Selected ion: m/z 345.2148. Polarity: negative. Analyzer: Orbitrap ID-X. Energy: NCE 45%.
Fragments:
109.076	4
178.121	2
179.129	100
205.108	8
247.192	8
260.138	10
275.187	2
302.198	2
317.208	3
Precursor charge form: [M-H]-
Formula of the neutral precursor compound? C16H26N8O
Putative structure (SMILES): CCC(C)C(C(=O)Nc1n[nH]c(CCC2CCCC2)n1)n1cnnn1
